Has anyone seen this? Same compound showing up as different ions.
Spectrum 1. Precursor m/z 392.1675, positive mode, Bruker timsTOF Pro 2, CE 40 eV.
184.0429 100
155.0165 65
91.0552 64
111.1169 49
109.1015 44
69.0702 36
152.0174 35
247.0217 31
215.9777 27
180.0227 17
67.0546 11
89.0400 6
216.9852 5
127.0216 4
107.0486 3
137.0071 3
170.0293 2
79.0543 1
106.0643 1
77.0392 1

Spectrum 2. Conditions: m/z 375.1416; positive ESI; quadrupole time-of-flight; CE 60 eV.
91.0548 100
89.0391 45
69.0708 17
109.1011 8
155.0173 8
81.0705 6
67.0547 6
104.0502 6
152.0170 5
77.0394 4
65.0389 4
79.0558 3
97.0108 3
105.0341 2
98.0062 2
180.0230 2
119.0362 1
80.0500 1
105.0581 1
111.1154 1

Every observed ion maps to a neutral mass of 374.1337 from 392.1675 as [M+NH4]+, 374.1343 from 375.1416 as [M+H]+.
- Top-ranked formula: C16H26N2O4S2
- Determine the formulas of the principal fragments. from the [M+H]+ precursor, 155.0173 C7H7O2S+; 109.1011 C8H13+; 91.0548 C7H7+; 89.0391 C7H5+; 69.0708 C5H9+
- Structure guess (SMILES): CNS(=O)(=O)c1cccc(CNS(=O)(=O)CC2(C)CCCCC2)c1
